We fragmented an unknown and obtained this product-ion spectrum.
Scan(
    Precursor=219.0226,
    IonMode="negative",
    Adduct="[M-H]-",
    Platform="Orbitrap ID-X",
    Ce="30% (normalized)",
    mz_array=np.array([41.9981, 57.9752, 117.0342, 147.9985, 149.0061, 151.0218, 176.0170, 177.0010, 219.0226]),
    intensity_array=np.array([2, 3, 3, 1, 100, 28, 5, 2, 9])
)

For [M-H]- the neutral molecule weighs 219.0226 + 1.0073 = 220.0299.
Of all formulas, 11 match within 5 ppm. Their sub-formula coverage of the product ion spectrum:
C5H9ClN6S +0.4 ppm, 3%
C5H8F4N2OS +2.4 ppm, 3%
C10H8N2O2S -3.5 ppm, 100%
Second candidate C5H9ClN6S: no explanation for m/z 149.0061. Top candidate C10H8N2O2S: C8H5OS-.
Final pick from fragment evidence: C10H8N2O2S, at -3.5 ppm, RDBE 8.
Annotated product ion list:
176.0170 C9H6NOS-, loss of isocyanic acid (CHNO)
151.0218 C8H7OS-, loss of C2N2O
149.0061 C8H5OS-, loss of C2H2N2O
117.0342 C8H5O-, loss of C2H2N2OS
Structural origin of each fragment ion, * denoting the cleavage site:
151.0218 *SC(*)=Cc1ccc(O)cc1
149.0061 *SC(*)=Cc1ccc(O)cc1
117.0342 *C(*)=Cc1ccc(O)cc1
Name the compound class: Phenols / 1-hydroxy-2-unsubstituted benzenoids
With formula C10H8N2O2S, the structure that explains the spectrum is NC1=NC(=O)C(=Cc2ccc(O)cc2)S1.
